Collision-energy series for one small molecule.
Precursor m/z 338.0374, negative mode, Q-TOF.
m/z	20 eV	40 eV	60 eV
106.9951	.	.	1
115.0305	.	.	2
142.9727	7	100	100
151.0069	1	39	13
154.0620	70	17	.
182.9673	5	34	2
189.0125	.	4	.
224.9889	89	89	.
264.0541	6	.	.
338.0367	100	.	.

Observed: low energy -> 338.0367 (C14H13ClN3O3S-) base peak; high energy -> 142.9727 (C6H4ClS-) base peak.
1. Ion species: [M-H]-
2. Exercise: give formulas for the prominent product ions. 182.9673 C8H4ClOS-, 154.0620 C6H8N3O2-, 142.9727 C6H4ClS-
3. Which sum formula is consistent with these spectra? C14H14ClN3O3S
4. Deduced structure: O=C(CSc1ccccc1Cl)Nc1nnc(C2CCCO2)o1
